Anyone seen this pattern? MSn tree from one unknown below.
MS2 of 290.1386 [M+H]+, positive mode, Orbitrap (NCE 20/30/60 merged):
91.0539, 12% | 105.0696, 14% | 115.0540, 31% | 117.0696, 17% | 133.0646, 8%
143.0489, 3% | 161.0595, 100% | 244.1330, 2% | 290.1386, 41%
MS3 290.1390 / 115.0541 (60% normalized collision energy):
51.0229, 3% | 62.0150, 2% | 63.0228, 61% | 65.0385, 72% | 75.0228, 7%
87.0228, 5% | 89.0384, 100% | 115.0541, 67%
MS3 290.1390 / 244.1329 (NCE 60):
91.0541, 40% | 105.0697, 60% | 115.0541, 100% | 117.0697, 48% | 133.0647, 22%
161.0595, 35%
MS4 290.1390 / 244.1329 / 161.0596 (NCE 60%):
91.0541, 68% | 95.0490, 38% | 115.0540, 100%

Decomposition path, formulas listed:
C16H20NO4+, minus C7H13NO4 gives C9H7+
C16H20NO4+, minus CH2O2 gives C15H18NO2+, minus C5H9N gives C10H9O2+
Neutral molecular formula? C16H19NO4
Inferred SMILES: O1CCc2cccc(C(=O)N3CCCCC3C(=O)O)c2C1
